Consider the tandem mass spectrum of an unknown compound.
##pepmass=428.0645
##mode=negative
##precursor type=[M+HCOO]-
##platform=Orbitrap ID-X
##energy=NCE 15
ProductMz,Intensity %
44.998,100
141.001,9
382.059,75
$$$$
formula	C17H18FNO4S2
smiles	O=S(=O)(c1ccccc1)C1CCN(S(=O)(=O)Cc2cccc(F)c2)C1
